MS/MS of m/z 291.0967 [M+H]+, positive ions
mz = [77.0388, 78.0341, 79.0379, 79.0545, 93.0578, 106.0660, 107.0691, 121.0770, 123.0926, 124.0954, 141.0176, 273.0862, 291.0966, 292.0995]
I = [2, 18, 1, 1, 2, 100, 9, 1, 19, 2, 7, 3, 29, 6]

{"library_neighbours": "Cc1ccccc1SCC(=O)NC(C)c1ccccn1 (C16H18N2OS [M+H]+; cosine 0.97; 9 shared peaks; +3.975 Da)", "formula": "C15H15FN2OS", "fragments": "141.0176 C7H6FS+, 78.0341 C5H4N+", "smiles": "c1cc(SCC(=O)NC(C)c2ccccn2)ccc1F", "name": "2-[(4-fluorophenyl)sulfanyl]-N-[1-(pyridin-2-yl)ethyl]acetamide", "instrument": "Bruker timsTOF Pro 2", "collision_energy": "20/40/60 eV combined", "ccs": "161.5"}
